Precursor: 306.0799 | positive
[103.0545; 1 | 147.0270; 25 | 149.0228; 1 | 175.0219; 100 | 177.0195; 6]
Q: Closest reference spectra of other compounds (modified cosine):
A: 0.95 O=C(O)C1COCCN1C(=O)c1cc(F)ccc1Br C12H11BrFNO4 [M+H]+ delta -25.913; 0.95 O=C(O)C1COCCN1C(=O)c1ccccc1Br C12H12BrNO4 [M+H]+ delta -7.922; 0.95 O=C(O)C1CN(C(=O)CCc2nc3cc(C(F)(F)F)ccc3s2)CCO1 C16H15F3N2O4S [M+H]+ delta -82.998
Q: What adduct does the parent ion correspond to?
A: [M+H]+
Q: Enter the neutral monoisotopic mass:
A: 305.0722
Q: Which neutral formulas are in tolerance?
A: C15H15NO4S (+1.5 ppm), C13H17F2NOS2 (+2.2 ppm), C10H13ClF5N3 (+2.6 ppm), C16H8FN5O (+4.4 ppm), C12H19NO4S2 (-9.6 ppm); 53 CHNOPSFCl formulas within 10 ppm
Q: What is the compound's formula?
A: C15H15NO4S
Q: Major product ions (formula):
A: 175.0219 C10H7OS+; 147.0270 C9H7S+
Q: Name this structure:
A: 4-(3-methyl-1-benzothiophene-2-carbonyl)morpholine-2-carboxylic acid
Q: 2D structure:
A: Cc1c(C(=O)N2CCOC(C(=O)O)C2)sc2ccccc12
Q: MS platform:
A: Bruker timsTOF Pro 2
Q: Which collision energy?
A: 40 eV
Q: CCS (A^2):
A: 164.4
